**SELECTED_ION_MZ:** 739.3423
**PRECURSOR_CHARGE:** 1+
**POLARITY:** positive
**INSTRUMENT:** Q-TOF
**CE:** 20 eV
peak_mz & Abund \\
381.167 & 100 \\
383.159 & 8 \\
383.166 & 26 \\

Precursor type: [2M+Na]+
Elemental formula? C16H27ClN4O3
